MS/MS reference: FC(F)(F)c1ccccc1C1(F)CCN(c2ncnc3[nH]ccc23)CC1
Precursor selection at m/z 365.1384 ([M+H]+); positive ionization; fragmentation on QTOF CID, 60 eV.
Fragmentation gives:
(93.045) 7
(118.041) 21 (C6H4N3+)
(120.056) 8 (C6H6N3+)
(147.067) 100 (C7H7N4+)
(345.132) 3 (C18H16F3N4+)
